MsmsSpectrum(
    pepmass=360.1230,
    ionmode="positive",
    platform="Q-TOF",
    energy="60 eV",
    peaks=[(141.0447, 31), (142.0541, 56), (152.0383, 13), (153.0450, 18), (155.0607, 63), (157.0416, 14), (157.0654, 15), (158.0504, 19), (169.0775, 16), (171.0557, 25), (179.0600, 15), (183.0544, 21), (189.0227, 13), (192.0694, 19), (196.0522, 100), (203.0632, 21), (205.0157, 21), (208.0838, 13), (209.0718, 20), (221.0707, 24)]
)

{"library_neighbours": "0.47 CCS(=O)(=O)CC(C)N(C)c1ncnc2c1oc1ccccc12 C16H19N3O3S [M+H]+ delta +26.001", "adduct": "[M+H]+", "formula": "C17H18ClN5O2", "fragments": "189.0227 C10H6ClN2+, 171.0557 C10H7N2O+, 155.0607 C10H7N2+, 153.0450 C10H5N2+, 141.0447 C9H5N2+", "name": "N-(3-chloro-4-cyanophenyl)-N-ethyl-1-[(3-methyloxetan-3-yl)methyl]-1H-1,2,3-triazole-4-carboxamide", "smiles": "Clc1cc(N(CC)C(=O)c2cn(CC3(C)COC3)nn2)ccc1C#N"}
